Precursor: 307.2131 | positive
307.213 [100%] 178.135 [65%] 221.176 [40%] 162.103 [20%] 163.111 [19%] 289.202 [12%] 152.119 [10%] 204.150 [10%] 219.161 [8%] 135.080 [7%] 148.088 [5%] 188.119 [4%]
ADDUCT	[M+H]+
FORMULA	C16H26N4O2
NEUTRAL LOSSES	H2O (water) to 289.202
SMILES	Cc1cc(C(C)C)nc(N2CCN(C(=O)C(C)(C)O)CC2)n1
INSTRUMENT	Bruker timsTOF Pro 2
COLLISION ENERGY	stepped 20/40/60 eV
CCS	178.3
